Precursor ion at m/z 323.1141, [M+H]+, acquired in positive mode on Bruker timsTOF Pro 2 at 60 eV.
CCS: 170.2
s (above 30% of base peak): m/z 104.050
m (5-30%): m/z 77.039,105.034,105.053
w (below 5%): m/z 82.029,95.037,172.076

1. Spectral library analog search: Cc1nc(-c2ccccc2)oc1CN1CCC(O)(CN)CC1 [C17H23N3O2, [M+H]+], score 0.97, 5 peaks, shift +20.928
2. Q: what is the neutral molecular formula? C17H14N4O3
3. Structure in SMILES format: Cc1oc(-c2ccccc2)nc1Cc1nc(Cc2ccon2)no1
4. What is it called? 5-[(5-methyl-2-phenyl-1,3-oxazol-4-yl)methyl]-3-[(1,2-oxazol-3-yl)methyl]-1,2,4-oxadiazole
